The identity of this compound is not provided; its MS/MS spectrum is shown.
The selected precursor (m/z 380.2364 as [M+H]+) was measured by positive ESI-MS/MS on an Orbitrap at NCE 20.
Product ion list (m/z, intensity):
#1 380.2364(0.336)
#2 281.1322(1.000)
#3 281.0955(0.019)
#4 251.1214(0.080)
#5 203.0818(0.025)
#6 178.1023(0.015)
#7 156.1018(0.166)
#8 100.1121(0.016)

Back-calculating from [M+H]+, 380.2364 - 1.0073 yields a neutral mass of 379.2291 Da.
Candidates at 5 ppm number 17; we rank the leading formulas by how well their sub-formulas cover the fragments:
C20H33N3O2S -0.6 ppm, 99%
C12H29N9O5 -0.1 ppm, 96%
C19H35ClFNO3 +0.5 ppm, 96%
C18H35FNO4P +0.9 ppm, 96%
Going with C20H33N3O2S here - most fragments fit it, -0.6 ppm off, RDBE 6.
Working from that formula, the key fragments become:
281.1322 C14H21N2O2S+, loss of C6H13N
251.1214 C13H19N2OS+, loss of C7H15NO
156.1018 C8H14NO2+, loss of C12H20N2S
We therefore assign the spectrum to CC1CCN(C(CNC(=O)N2CCC(O)C(C)(C)C2)c2cccs2)CC1, a compound of formula C20H33N3O2S.
